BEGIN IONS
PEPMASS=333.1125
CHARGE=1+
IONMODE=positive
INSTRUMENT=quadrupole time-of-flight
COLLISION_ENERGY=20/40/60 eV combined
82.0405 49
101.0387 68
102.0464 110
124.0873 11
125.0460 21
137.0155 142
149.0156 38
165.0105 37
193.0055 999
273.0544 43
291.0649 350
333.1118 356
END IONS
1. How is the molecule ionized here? [M+H]+
2. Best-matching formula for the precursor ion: C16H18ClN4O2+
3. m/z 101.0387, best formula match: C8H5+
4. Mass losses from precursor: C3H6 (propene) to 291.0649
5. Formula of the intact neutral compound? C16H17ClN4O2
6. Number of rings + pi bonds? 10
7. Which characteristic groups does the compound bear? amide, benzene ring, furan, aryl chloride
8. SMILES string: N(Cc1nncn1C(C)C)C(=O)c1oc2ccc(Cl)cc2c1C
